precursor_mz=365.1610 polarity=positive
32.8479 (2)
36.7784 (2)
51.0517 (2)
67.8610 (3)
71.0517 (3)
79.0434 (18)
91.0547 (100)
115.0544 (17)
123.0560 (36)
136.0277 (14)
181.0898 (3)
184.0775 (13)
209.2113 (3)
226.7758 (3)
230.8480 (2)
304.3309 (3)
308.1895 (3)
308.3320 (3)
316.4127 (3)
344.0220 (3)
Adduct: [M+H]+
Candidate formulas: C20H20N4O3 (+0.5 ppm), C14H27F3O5S (+1.6 ppm), C10H27ClFN6O3P (-4.8 ppm); 80 CHNOPSFCl formulas within 10 ppm
Best-fit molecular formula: C20H20N4O3
What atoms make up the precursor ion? C20H21N4O3+
Peak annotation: 184.0775 C12H10NO+, 136.0277 C6H4N2O2+, 123.0560 C6H7N2O+, 91.0547 C7H7+, 79.0434 C5H5N+
What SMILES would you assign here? c1cnc(OCc2ccccc2)c(CNC(=O)Nc2ccc(OC)nc2)c1
Q: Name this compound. 1-{[2-(benzyloxy)pyridin-3-yl]methyl}-3-(6-methoxypyridin-3-yl)urea
Instrument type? Bruker timsTOF Pro 2
CE: 60 eV
CCS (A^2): 267.2
